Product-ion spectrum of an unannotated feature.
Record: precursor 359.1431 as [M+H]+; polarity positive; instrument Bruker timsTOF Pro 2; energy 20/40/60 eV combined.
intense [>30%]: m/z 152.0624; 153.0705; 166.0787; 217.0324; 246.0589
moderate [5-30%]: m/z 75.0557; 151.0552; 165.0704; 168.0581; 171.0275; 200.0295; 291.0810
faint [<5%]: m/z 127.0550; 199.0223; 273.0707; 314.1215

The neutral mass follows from [M+H]+ as 359.1431 - 1.0073 = 358.1358 Da.
Accurate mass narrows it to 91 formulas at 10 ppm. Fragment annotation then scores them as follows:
C17H16F2N6O +1.3 ppm, 90%
C19H22N2O3S +2.0 ppm, 100%
C11H26N4O5S2 +3.8 ppm, 95%
C20H15FN6 +4.5 ppm, 89%
The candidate C19H22N2O3S wins on explained fragment intensity; error +2.0 ppm, RDBE 10.
Interpretation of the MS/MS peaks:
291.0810 C14H15N2O3S+, loss of C5H8
246.0589 C13H12NO2S+, loss of C6H11NO
217.0324 C12H9O2S+, loss of C7H14N2O
200.0295 C12H8OS+, loss of C7H15N2O2
171.0275 C11H7S+, loss of C8H16N2O3
153.0705 C12H9+, loss of C7H14N2O3S
152.0624 C12H8+, loss of C7H15N2O3S
151.0552 C12H7+, loss of C7H16N2O3S
75.0557 C2H7N2O+, loss of C17H16O2S
Structural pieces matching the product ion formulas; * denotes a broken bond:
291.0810 *N(CC(N)=O)S(=O)(=O)c1ccccc1-c1ccccc1
246.0589 *CN(*)S(=O)(=O)c1ccccc1-c1ccccc1
217.0324 *S(=O)(=O)c1ccccc1-c1ccccc1
153.0705 *c1ccccc1-c1ccccc1
The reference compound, NC(=O)CN(C1CCCC1)S(=O)(=O)c1ccccc1-c1ccccc1, has the formula C19H22N2O3S.
